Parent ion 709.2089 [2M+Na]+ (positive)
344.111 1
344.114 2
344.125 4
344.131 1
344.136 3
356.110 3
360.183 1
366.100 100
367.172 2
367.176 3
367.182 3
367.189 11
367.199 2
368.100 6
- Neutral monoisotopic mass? 343.1103
- State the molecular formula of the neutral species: C16H17N5O2S
- MS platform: Bruker timsTOF Pro 2
- Energy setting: 40 eV
- Collision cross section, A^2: 253.4
